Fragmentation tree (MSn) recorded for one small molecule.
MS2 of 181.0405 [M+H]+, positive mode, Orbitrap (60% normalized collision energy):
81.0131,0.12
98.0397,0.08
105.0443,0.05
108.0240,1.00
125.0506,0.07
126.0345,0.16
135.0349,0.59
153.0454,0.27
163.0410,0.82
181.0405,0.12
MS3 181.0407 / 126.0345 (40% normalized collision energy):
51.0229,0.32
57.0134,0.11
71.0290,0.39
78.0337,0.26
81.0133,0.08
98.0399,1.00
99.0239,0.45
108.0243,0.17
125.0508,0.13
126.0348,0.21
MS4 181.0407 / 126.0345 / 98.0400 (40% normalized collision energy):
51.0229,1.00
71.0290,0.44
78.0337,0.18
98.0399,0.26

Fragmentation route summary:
C8H6FN2O2+, minus C2HNO gives C6H5FNO+, minus CO gives C5H5FN+
Best-fit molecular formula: C8H5FN2O2. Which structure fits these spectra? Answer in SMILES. O=C(O)c1cc(F)cc2[nH]cnc12.
